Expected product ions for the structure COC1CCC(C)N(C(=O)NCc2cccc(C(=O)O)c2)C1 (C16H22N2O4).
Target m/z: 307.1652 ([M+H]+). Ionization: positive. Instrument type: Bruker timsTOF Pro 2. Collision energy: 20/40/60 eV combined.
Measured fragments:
70.066, 3 / 77.039, 3 / 79.055, 5 / 81.070, 14 / 88.040, 7 / 98.097, 100 / 100.040, 3 / 130.123, 89 / 135.044, 11 / 156.102, 40 / 275.139, 4 / 307.165, 11
CCS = 167.8
